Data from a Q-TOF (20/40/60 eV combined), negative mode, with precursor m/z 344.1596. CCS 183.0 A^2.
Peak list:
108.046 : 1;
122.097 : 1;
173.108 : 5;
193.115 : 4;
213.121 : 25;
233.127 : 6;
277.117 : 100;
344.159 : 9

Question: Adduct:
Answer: [M-H]-
Question: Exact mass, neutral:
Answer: 345.1664
Question: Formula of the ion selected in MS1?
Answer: C16H21F3N3O2-
Question: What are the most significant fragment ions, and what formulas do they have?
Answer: 173.108 C11H13N2-
Question: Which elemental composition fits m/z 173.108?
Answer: C11H13N2-
Question: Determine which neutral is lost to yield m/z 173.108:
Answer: C5H8F3NO2
Question: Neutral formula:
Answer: C16H22F3N3O2
Question: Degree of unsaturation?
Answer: 6
Question: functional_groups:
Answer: amide; tertiary amine; piperidine; trifluoromethyl
Question: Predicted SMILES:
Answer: C1CN(CC(F)(F)F)CCC1CCNC(=O)c1conc1C1CC1
